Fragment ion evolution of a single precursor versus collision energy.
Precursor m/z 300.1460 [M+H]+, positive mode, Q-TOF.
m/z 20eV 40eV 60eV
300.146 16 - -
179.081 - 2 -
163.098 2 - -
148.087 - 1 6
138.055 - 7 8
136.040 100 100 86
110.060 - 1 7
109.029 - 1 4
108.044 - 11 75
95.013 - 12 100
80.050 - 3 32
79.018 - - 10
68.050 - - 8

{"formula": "C15H17N5O2", "name": "1-methyl-5-[4-(pyrimidin-2-yl)piperazine-1-carbonyl]-1,2-dihydropyridin-2-one", "smiles": "c1(=O)ccc(C(=O)N2CCN(c3ncccn3)CC2)cn1C"}
